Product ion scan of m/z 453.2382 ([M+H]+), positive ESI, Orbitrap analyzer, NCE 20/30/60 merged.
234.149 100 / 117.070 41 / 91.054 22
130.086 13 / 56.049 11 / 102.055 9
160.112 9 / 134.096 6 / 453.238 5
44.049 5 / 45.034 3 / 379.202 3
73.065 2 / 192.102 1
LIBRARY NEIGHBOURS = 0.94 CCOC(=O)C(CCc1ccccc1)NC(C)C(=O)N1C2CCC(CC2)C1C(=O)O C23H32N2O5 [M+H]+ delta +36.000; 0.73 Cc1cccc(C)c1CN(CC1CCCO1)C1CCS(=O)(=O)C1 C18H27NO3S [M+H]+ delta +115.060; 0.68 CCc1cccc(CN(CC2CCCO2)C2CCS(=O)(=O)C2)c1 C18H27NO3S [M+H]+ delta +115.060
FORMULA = C26H32N2O5
CLASS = Organic acids and derivatives > Peptidomimetics > Peptoid-peptide hybrids
SMILES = C(=O)(O)CN(C(=O)C(C)NC(CCc1ccccc1)C(=O)OCC)C1Cc2ccccc2C1
NAME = Delapril
